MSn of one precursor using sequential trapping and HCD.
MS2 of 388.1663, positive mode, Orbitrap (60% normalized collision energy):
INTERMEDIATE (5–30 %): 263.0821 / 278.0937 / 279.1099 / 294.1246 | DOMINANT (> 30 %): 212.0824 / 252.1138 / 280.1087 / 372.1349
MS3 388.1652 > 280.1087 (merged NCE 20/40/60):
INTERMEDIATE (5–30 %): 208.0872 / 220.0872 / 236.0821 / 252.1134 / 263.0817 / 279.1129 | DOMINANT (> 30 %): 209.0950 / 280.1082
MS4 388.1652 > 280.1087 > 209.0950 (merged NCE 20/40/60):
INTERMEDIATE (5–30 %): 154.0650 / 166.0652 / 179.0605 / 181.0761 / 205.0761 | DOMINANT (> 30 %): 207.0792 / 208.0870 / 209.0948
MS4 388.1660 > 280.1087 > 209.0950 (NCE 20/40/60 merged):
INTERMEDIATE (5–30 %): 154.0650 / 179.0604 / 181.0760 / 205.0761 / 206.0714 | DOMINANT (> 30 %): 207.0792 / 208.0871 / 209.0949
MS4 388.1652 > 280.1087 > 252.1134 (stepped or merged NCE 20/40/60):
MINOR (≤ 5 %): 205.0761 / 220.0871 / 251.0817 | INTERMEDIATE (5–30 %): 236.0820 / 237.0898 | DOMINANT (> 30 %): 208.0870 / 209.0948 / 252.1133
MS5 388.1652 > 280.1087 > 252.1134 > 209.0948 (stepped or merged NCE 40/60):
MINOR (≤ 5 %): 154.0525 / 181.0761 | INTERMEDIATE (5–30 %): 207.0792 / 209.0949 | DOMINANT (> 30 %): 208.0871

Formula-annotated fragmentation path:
C23H22N3O3+ -(C7H8O)-> C16H14N3O2+ -(CO)-> C15H14N3O+
- Ion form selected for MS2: [M+H]+
- Which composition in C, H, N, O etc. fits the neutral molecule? C23H21N3O3
- Resolved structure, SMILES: COc1cc2ncnc(Nc3ccc(Oc4ccccc4)cc3C)c2cc1OC
- What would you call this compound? APS-2-79
